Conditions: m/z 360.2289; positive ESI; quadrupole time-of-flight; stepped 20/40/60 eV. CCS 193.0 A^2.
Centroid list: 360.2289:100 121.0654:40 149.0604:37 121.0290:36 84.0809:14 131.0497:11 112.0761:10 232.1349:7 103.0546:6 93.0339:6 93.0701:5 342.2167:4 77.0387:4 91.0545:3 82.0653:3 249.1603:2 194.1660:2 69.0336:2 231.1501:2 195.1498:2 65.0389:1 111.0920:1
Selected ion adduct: [M+H]+
Neutral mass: 359.2209
Identify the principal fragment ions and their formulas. 232.1349 C14H18NO2+; 149.0604 C9H9O2+; 131.0497 C9H7O+; 121.0654 C8H9O+; 121.0290 C7H5O2+; 112.0761 C6H10NO+; 103.0546 C8H7+; 84.0809 C5H10N+
Determine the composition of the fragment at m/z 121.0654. C8H9O+
Top-ranked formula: C20H29N3O3
What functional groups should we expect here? amide, tertiary amine, benzene ring, pyrrolidine
Identify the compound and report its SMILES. C1C(C(=O)NC2(CNC(=O)c3ccccc3OCC)CCC2)CCN1C
